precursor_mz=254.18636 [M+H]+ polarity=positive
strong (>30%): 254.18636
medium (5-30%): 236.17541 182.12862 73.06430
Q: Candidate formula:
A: C13H23N3O2
Q: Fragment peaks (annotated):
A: 236.17541 C13H22N3O+; 182.12862 C9H16N3O+; 73.06430 C4H9O+
Q: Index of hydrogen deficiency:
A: 4
Q: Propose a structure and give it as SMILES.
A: COCC(C)n1ccc(NC(=O)CC(C)(C)C)n1
Q: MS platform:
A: Orbitrap ID-X
Q: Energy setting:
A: NCE 20%
